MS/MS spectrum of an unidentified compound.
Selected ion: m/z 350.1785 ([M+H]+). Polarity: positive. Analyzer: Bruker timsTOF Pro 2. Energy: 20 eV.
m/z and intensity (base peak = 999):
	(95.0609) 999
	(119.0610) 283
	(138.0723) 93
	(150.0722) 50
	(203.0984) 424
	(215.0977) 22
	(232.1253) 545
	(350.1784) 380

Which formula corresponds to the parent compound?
C20H20FN5
Notes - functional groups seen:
secondary amine, benzene ring, imidazole, pyrazole, aryl fluoride
Molecular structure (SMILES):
Cc1n[nH]cc1CNC(Cn1cnc2ccccc21)c1ccc(F)cc1
